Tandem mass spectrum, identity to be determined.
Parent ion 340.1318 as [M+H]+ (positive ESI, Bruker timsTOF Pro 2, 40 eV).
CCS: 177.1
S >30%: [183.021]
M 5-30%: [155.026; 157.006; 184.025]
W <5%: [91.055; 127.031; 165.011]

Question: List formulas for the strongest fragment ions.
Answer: 183.021 C9H8ClO2+; 157.006 C7H6ClO2+; 155.026 C8H8ClO+
Question: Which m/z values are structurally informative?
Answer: 91.055 = benzyl/tropylium
Question: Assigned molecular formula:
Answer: C17H22ClNO4
Question: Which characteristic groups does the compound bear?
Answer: carboxylic acid; tertiary amine; benzene ring; aryl chloride
Question: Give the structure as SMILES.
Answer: C1COc2cc(CN3CCCC(CC(=O)O)CC3)cc(Cl)c2O1
